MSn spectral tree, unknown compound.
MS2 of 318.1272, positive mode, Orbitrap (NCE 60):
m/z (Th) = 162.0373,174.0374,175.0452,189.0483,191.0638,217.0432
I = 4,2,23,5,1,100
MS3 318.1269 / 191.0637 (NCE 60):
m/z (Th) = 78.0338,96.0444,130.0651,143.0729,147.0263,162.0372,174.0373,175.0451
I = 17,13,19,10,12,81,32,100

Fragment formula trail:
C16H20N3O2S+, minus C6H9NO2 gives C10H11N2S+
ADDUCT	[M+H]+
FORMULA	C16H19N3O2S
SMILES	O=C(NCc1ccnc(-c2cccs2)c1)NC1CCOCC1
